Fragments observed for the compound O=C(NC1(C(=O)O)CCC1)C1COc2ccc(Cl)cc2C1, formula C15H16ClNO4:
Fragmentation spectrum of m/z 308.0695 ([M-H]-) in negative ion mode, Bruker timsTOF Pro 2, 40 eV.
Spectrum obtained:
moz = [86.0241,96.0450,114.0567,140.0030,153.0117,167.0269,181.0059,195.0216];
rel_int = [9,12,46,7,9,100,13,15];
Collision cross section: 177.2
